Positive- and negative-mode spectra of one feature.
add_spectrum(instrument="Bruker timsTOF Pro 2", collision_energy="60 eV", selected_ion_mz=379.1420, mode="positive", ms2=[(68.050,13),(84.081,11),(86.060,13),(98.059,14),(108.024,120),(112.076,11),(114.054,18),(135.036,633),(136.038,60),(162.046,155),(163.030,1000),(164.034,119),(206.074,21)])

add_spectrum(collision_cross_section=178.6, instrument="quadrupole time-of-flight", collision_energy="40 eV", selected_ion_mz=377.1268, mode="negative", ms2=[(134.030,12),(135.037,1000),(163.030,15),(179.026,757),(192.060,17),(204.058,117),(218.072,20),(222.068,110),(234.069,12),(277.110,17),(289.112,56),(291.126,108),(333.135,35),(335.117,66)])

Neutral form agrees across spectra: 378.1347 from 379.1420 as [M+H]+; 378.1341 from 377.1268 as [M-H]-.
Predicted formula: C17H19FN4O5. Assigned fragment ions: from the [M-H]- precursor, 335.117 C15H16FN4O4-; 291.126 C14H16FN4O2-; 222.068 C13H8N3O-; 204.058 C10H7FN3O-; 135.037 C7H4FN2-. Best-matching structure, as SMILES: CC(=O)N(CC(=O)O)CC1CN(C(=O)c2cc(F)cc3[nH]cnc23)CCO1. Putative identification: 2-(N-{[4-(6-fluoro-1H-1,3-benzodiazole-4-carbonyl)morpholin-2-yl]methyl}acetamido)acetic acid.
